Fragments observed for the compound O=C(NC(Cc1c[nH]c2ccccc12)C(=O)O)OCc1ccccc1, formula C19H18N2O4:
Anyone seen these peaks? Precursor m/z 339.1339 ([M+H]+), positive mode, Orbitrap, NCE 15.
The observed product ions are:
strong (>30%): 278.1178
medium (5-30%): 91.0543 220.1123 249.1387 295.1444
weak (<5%): 130.0653 218.0969 222.1280 277.1338 339.1341
